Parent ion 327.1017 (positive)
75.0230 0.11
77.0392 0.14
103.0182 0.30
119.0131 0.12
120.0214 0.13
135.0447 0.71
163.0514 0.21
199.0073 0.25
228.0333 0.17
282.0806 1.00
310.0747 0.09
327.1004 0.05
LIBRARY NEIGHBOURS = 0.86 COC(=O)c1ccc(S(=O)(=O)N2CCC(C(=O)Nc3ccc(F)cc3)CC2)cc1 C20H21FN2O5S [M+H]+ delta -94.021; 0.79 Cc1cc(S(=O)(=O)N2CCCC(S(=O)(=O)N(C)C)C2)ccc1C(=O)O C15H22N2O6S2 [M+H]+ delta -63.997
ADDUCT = [M+H]+
NEUTRAL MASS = 326.0936
FORMULA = C14H18N2O5S
PRECURSOR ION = C14H19N2O5S+
NEUTRAL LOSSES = CH3NO (formamide (or NH3 + CO)) to 282.0806
SMILES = COC(=O)c1ccc(S(=O)(=O)N2CCCC(C(N)=O)C2)cc1
NAME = methyl 4-[(3-carbamoylpiperidin-1-yl)sulfonyl]benzoate
INSTRUMENT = Bruker timsTOF Pro 2
COLLISION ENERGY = 20/40/60 eV combined
CCS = 173.4
